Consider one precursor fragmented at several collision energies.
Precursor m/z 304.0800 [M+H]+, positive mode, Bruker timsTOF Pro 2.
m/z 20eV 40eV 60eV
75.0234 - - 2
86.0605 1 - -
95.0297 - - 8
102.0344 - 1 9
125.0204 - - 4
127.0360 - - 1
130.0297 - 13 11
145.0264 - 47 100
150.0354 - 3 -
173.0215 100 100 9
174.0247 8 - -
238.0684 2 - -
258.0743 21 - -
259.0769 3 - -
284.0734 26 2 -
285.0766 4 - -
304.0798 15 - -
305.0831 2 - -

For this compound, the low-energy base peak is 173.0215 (C8H4F3O+) and the high-energy base peak is 145.0264 (C7H4F3+).
Assigned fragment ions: 284.0734 C13H12F2NO4+, 258.0743 C12H11F3NO2+, 173.0215 C8H4F3O+, 145.0264 C7H4F3+. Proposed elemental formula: C13H12F3NO4. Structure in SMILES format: O=C(O)C1CN(C(=O)c2ccccc2C(F)(F)F)CCO1.
